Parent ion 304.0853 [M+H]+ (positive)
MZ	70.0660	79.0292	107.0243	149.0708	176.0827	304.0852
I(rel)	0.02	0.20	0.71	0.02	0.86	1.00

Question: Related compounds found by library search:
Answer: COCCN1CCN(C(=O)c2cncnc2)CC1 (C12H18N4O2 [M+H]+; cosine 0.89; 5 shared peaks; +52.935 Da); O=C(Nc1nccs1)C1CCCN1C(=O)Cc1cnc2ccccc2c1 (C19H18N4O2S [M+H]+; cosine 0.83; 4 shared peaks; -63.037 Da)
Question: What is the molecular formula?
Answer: C15H14ClN3O2
Question: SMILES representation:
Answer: O=C(c1cnccn1)N1CCC(Oc2cccc(Cl)c2)C1
Question: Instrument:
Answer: Bruker timsTOF Pro 2
Question: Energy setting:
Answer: 20 eV
Question: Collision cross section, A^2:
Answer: 168.6
